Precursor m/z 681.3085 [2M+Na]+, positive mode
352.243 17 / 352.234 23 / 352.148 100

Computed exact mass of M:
329.1600
Proposed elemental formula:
C15H19N7O2
Parent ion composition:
C30H38N14NaO4+
MS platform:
Bruker timsTOF Pro 2
Collision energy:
20 eV
Collision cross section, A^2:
247.2
